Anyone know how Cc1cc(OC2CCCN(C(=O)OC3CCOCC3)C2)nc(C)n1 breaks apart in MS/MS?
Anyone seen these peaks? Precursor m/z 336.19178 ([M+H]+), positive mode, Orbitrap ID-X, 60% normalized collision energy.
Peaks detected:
mass/charge, Relative intensity, assignment
41.03842, 0.03, C3H5+
42.03367, 0.03, C2H4N+
43.01767, 0.13, C2H3O+
55.05395, 0.13, C4H7+
56.04919, 0.16, C3H6N+
57.03324, 0.02, C3H5O+
57.06958, 0.22, C4H9+
67.05386, 0.32, C5H7+
70.06477, 0.06, C4H8N+
84.04401, 0.11, C4H6NO+
84.08038, 1.00, C5H10N+
85.06438, 0.15, C5H9O+
96.08035, 0.04, C6H10N+
98.09600, 0.19, C6H12N+
125.07053, 0.32, C6H9N2O+
128.07018, 0.90, C6H10NO2+
168.13802, 0.07, C10H18NO+
